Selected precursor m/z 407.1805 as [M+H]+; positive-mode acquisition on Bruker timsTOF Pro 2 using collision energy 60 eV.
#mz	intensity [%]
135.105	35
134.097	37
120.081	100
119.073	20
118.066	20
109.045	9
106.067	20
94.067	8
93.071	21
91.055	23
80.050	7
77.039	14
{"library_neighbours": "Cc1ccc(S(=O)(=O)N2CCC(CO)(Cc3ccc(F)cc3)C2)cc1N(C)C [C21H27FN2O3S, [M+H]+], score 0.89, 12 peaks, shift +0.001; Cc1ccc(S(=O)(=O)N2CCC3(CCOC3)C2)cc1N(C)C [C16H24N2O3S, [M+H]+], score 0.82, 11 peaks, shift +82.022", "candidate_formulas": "C21H27FN2O3S (+1.4 ppm), C10H28Cl2N10O3 (+2.3 ppm), C11H25F3N8O3S (+2.4 ppm), C11H31N6O6PS (-7.7 ppm); 135 CHNOPSFCl formulas within 10 ppm", "formula": "C21H27FN2O3S", "fragments": "135.105 C9H13N+, 134.097 C9H12N+, 120.081 C8H10N+, 119.073 C8H9N+, 109.045 C7H6F+", "smiles": "c1cc(C)c(N(C)C)cc1S(=O)(=O)N1CCC(O)(Cc2ccccc2F)CC1"}
